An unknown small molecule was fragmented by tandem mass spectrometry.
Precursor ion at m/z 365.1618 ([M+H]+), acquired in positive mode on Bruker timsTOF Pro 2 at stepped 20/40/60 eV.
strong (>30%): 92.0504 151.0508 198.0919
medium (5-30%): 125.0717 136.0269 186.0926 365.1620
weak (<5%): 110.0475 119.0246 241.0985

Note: [M+H]+ assumed; M = 365.1618 - 1.0073 = 364.1545 Da.
Filtering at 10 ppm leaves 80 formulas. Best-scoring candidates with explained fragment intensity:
C17H21FN4O4 -0.4 ppm, 100%
C13H20N10OS +0.8 ppm, 100%
C18H25N2O4P -1.8 ppm, 100%
C20H20N4O3 +2.7 ppm, 100%
C10H18F2N10O3 +3.8 ppm, 100%
Tied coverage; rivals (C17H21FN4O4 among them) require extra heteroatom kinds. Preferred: C20H20N4O3, +2.7 ppm, RDBE 13.
Fragment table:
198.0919 C13H12NO+, loss of C7H9N3O2
151.0508 C7H7N2O2+, loss of C13H14N2O
136.0269 C6H4N2O2+, loss of C14H17N2O
125.0717 C6H9N2O+, loss of C14H12N2O2
92.0504 C6H6N+, loss of C14H15N3O3
The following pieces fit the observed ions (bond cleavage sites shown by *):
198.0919 *Cc1ccc(OCc2cccnc2)cc1
151.0508 *C(=O)Nc1ccc(OC)nc1
136.0269 *Oc1ccc(NC(*)=O)cn1
125.0717 *Nc1ccc(OC)nc1
Identified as 3-(6-methoxypyridin-3-yl)-1-({4-[(pyridin-3-yl)methoxy]phenyl}methyl)urea (C20H20N4O3); SMILES: N(C(=O)NCc1ccc(OCc2cccnc2)cc1)c1ccc(OC)nc1
